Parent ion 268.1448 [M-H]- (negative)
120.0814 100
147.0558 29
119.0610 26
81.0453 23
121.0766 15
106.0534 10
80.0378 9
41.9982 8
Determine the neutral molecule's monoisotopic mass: 269.1528
State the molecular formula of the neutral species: C16H19N3O
Detected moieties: amide, benzene ring, imidazole
Give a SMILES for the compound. Cc1ccc(NC(=O)C2CC2c2cncn2C)cc1C
MS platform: Orbitrap ID-X
Which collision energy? NCE 45%
